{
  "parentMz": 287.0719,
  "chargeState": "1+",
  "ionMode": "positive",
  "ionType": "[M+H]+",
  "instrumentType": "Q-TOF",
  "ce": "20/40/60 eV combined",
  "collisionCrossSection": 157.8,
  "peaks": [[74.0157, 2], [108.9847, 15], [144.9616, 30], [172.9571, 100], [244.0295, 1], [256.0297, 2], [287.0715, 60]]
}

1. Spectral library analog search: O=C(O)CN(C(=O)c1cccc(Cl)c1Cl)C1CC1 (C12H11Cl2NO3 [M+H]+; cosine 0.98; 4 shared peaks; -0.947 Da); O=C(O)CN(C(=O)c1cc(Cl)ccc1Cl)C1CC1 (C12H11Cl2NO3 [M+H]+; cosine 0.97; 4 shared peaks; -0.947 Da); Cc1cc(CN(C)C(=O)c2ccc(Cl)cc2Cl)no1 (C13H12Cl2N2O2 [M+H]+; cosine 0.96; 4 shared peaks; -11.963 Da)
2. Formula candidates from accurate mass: C9H17ClFN2O3P (-1.1 ppm), C13H16Cl2N2O (+2.3 ppm), C10H15N4O2PS (-2.5 ppm), C14H16F2S2 (-5.3 ppm); 50 CHNOPSFCl formulas within 10 ppm
3. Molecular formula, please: C13H16Cl2N2O
4. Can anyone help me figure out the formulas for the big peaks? 172.9571 C7H3Cl2O+, 144.9616 C6H3Cl2+, 108.9847 C6H2Cl+
5. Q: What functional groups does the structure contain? amide; secondary amine; benzene ring; pyrrolidine; aryl chloride
6. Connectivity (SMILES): CNCC1CCN(C(=O)c2c(Cl)cccc2Cl)C1
